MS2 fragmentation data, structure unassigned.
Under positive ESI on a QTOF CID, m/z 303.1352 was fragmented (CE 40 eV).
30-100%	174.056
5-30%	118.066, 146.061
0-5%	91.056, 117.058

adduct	[M+H]+
neutral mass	302.1267
fragments	174.056 C10H8NO2+, 146.061 C9H8NO+, 118.066 C8H8N+
formula	C16H18N2O4
smiles	C(=O)(c1ccc2c(c1)CCC(=O)N2)N1CCC(C)(C(=O)O)C1
name	3-methyl-1-(2-oxo-1,2,3,4-tetrahydroquinoline-6-carbonyl)pyrrolidine-3-carboxylic acid
